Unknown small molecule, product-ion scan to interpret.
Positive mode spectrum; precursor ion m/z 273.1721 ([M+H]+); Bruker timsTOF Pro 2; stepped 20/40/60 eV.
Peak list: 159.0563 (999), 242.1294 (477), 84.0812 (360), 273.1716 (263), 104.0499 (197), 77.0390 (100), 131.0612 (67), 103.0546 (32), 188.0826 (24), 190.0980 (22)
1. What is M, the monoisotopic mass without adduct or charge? 272.1637
2. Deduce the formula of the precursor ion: C15H21N4O+
3. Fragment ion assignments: 242.1294 C14H16N3O+, 159.0563 C9H7N2O+, 131.0612 C8H7N2+, 84.0812 C5H10N+, 77.0390 C6H5+
4. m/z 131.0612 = C8H7N2+
5. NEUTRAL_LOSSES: CH5N (methylamine) to 242.1294
6. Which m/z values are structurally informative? 84.0812 = tetrahydropyridinium (piperidine type); 77.0390 = phenyl
7. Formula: C15H20N4O
8. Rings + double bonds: 8
9. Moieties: amide; secondary amine; benzene ring; piperidine; pyrazole
10. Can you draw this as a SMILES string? CNC1CCCN(C(=O)c2n[nH]c3ccc(C)cc23)C1
